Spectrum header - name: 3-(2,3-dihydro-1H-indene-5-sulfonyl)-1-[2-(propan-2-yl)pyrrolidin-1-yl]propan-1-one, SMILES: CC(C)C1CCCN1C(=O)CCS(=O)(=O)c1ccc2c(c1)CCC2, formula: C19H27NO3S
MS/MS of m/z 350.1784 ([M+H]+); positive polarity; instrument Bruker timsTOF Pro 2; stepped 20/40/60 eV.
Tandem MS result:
97.102 0.03 = C7H13+
114.129 0.20 = C7H16N+
115.055 0.04 = C9H7+
116.063 0.11 = C9H8+
137.043 0.05 = C8H9S+
147.027 0.02 = C9H7S+
165.038 0.77 = C9H9OS+
168.139 0.33 = C10H18NO+
237.059 0.12 = C12H13O3S+
350.179 1.00 = C19H28NO3S+
CCS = 189.2
